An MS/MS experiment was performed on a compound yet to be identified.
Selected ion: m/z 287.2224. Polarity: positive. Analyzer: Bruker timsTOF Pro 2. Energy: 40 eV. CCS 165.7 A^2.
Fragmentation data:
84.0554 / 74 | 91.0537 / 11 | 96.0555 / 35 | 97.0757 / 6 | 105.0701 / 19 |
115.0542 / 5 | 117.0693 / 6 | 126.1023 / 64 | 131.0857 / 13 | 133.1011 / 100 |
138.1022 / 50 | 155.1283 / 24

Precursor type [M+H]+; M(neutral) = 287.2224 - 1.0073 = 286.2151 Da.
Only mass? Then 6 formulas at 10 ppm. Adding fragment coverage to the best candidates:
C7H24F2N10 -0.8 ppm, 29%
C17H26N4 -2.2 ppm, 100%
C16H30O4 +2.5 ppm, 55%
C14H27FN4O -6.2 ppm, 62%
Selected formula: C17H26N4 (error -2.2 ppm, RDBE 7).
Observed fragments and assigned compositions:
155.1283 C7H15N4+, loss of C10H12
138.1022 C7H12N3+, loss of C10H15N
133.1011 C10H13+, loss of C7H14N4
126.1023 C6H12N3+, loss of C11H15N
105.0701 C8H9+, loss of C9H18N4
96.0555 C4H6N3+, loss of C13H21N
84.0554 C3H6N3+, loss of C14H21N
Structure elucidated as CCCn1c(C)nnc1CNC(C)c1cccc(C)c1C; its formula is C17H26N4.
